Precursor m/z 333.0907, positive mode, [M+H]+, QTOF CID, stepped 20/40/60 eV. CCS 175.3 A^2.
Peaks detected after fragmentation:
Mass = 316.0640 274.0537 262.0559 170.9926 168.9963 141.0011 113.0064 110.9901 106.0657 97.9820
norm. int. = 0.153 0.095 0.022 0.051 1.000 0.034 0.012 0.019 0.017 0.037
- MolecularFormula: C16H16N2O4S
- Key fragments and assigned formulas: 316.0640 C16H14NO4S+; 274.0537 C14H12NO3S+; 168.9963 C7H5O3S+; 141.0011 C6H5O2S+; 97.9820 C4H2OS+
- Proposed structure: c1ccc(N(CCC(N)=O)C(=O)c2ccc(C(=O)OC)s2)cc1
